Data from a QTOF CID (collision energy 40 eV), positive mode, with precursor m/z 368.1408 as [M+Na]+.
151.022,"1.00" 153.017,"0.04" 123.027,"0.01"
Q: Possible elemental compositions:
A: C18H23N3O2S (+1.4 ppm), C13H24ClN7S (+3.9 ppm), C10H22ClF2N7O2 (+7.0 ppm), C11H24FN3O8 (-9.2 ppm), C15H24ClF4NO (+9.6 ppm); 58 CHNOPSFCl formulas within 10 ppm
Q: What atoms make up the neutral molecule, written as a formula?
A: C18H23N3O2S
Q: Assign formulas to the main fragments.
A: 151.022 C8H7OS+
Q: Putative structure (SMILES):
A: c12sc(C(=O)NC3(c4noc(C)n4)CCCCCC3)cc1CCC2
